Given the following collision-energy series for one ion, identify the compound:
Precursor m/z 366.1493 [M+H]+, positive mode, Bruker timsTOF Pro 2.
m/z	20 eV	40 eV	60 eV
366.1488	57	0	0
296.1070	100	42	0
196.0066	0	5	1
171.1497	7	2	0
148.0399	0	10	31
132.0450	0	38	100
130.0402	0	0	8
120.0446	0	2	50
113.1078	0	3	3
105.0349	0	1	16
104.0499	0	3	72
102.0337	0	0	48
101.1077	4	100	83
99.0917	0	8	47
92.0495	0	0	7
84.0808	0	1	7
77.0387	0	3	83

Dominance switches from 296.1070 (C13H18N3O3S+) to 132.0450 (C8H6NO+) across the collision energy range.
Fragments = 296.1070 C13H18N3O3S+; 132.0450 C8H6NO+; 120.0446 C7H6NO+; 104.0499 C7H6N+; 102.0337 C7H4N+; 101.1077 C5H13N2+; 99.0917 C5H11N2+; 77.0387 C6H5+
Formula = C17H23N3O4S
Smiles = CC(C)C(=O)N1CCCN(S(=O)(=O)Cc2noc3ccccc23)CC1
